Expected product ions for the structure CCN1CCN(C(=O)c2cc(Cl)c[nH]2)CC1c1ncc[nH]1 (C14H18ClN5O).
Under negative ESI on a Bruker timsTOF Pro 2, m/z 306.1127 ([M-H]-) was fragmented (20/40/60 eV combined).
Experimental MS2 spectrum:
99.996:26 106.041:3 107.049:21 122.072:4 171.033:4 179.131:48 205.004:2 306.113:100
